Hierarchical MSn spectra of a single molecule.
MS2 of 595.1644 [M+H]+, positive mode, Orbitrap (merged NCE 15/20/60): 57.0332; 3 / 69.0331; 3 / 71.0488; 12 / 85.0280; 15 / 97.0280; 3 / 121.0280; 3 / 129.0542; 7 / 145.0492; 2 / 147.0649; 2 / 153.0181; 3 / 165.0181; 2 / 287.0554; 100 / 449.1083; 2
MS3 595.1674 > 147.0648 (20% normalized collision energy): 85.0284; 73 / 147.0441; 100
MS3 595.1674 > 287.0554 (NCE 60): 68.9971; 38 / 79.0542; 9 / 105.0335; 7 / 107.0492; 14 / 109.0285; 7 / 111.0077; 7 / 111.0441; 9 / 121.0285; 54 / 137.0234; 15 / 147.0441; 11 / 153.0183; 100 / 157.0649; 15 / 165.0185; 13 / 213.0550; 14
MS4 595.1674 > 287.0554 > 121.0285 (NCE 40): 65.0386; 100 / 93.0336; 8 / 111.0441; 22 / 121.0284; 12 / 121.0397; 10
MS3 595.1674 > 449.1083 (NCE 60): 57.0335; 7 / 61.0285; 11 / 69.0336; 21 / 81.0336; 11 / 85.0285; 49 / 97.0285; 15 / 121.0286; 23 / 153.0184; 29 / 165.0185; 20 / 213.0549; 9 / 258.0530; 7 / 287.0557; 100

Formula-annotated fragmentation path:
C27H31O15+ -(C21H20O11)-> C6H11O4+
C27H31O15+ -(C12H20O9)-> C15H11O6+ -(C8H6O4)-> C7H5O2+
C27H31O15+ -(C6H10O4)-> C21H21O11+
formula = C27H30O15
class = Phenylpropanoids and polyketides > Flavonoids > Flavonoid glycosides
name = kaempferol 3-neohesperidoside
smiles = CC1OC(OC2C(Oc3c(-c4ccc(O)cc4)oc4cc(O)cc(O)c4c3=O)OC(CO)C(O)C2O)C(O)C(O)C1O
